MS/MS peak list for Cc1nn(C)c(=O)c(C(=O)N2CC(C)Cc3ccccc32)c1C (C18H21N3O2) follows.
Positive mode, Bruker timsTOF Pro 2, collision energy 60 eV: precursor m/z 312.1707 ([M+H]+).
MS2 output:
pk 68.0504 4 "C4H6N+"
pk 80.0501 84 "C5H6N+"
pk 81.0342 4 "C5H5O+"
pk 82.0654 2 "C5H8N+"
pk 92.0500 11 "C6H6N+"
pk 106.0658 2 "C7H8N+"
pk 108.0450 80 "C6H6NO+"
pk 109.0768 13 "C6H9N2+"
pk 118.0655 6 "C8H8N+"
pk 131.0732 3 "C9H9N+"
pk 132.0812 4 "C9H10N+"
pk 136.0400 100 "C7H6NO2+"
pk 137.0720 57 "C7H9N2O+"
pk 146.0973 12 "C10H12N+"
pk 165.0663 38 "C8H9N2O2+"
